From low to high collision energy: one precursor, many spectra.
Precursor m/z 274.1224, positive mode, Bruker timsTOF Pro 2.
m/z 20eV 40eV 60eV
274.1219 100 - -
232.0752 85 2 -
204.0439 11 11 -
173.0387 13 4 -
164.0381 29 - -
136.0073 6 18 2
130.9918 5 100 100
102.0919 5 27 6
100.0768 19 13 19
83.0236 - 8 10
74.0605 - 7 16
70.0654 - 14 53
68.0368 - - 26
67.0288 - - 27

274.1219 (C11H20N3O3S+) dominates at low energy and 130.9918 (C3H3N2O2S+) at high energy.
Q: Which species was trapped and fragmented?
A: [M+H]+
Q: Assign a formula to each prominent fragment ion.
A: 232.0752 C8H14N3O3S+, 204.0439 C6H10N3O3S+, 173.0387 C6H9N2O2S+, 164.0381 C5H10NO3S+, 136.0073 C3H6NO3S+, 130.9918 C3H3N2O2S+, 102.0919 C5H12NO+, 100.0768 C5H10NO+
Q: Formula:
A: C11H19N3O3S
Q: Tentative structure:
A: CC(C)n1cc(S(=O)(=O)N2CCCOCC2)cn1
